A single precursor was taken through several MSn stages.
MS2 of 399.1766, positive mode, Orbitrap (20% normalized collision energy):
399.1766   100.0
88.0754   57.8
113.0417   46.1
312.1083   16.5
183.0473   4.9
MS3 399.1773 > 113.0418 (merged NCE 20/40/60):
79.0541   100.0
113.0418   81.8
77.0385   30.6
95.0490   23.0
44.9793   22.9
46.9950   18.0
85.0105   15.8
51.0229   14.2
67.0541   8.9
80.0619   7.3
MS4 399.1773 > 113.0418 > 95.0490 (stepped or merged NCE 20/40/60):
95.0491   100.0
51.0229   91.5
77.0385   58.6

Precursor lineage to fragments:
C19H31N2O3S2+ -(C13H22N2O3S)-> C6H9S+
Q: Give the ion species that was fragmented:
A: [M+H]+
Q: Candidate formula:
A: C19H30N2O3S2
Q: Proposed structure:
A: Cc1cc(C)c(S(=O)(=O)NCC2(N3CCOCC3)CCSCC2)cc1C
